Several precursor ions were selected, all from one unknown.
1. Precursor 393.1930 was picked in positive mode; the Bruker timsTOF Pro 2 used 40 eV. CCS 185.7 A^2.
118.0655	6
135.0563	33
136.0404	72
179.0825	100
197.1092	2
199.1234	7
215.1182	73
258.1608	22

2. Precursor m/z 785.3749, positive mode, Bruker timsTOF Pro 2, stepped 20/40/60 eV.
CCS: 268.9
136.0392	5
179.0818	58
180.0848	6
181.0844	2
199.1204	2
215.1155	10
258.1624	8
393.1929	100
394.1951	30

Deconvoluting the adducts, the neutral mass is 392.1857 from 393.1930 as [M+H]+, 392.1838 from 785.3749 as [2M+H]+.
Molecular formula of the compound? C22H24N4O3. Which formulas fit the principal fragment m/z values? from the [M+H]+ precursor, 258.1608 C15H20N3O+; 215.1182 C13H15N2O+; 179.0825 C9H11N2O2+; 136.0404 C7H6NO2+; 135.0563 C7H7N2O+. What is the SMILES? c1(C)nn(-c2ccccc2)c(C)c1C1COCCN1C(=O)c1c[nH]c(C)cc1=O. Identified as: 5-[3-(3,5-dimethyl-1-phenyl-1H-pyrazol-4-yl)morpholine-4-carbonyl]-2-methyl-1,4-dihydropyridin-4-one.
